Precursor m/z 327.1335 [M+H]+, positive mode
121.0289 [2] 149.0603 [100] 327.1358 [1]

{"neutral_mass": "326.1267", "candidate_formulas": "C10H19F5N2O4 (-0.8 ppm), C18H18N2O4 (-1.3 ppm), C19H19FN2S (+2.8 ppm), C8H20Cl2N10 (+3.9 ppm), C18H21ClF2O (+4.1 ppm); 28 CHNOPSFCl formulas within 5 ppm", "formula": "C18H18N2O4", "precursor_ion": "C18H19N2O4+", "fragments": "149.0603 C9H9O2+", "smiles": "C1=CC2CC1C1C(=O)N(NC(=O)c3ccc(OCC)cc3)C(=O)C21", "instrument": "Orbitrap ID-X", "collision_energy": "NCE 15"}
